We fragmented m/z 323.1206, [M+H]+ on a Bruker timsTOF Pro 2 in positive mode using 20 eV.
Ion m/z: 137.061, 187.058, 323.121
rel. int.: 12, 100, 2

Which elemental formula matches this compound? C16H16F2N2O3
Fragment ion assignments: 187.058 C9H9F2O2+
Does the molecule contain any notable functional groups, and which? amide; methoxy; benzene ring; pyridine
Compound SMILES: c1(OC(F)F)ccc(CNC(=O)c2cccc(C)n2)cc1OC
